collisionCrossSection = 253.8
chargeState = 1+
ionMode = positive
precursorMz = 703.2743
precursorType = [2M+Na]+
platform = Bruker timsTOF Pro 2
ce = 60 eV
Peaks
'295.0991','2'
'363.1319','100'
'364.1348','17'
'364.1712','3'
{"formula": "C19H20N2O4", "fragments": "363.1319 C19H20N2NaO4+"}
